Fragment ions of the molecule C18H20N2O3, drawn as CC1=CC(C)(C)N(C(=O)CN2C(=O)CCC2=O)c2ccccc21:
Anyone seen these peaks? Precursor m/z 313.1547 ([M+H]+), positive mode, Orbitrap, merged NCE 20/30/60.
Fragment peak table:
84.044/0.836 = C4H6NO+
112.039/1.000 = C5H6NO2+
130.050/0.186
140.034/0.380 = C6H6NO3+
158.096/0.136 = C11H12N+
174.128/0.492 = C12H16N+
295.144/0.331 = C18H19N2O2+
313.154/0.219 = C18H21N2O3+
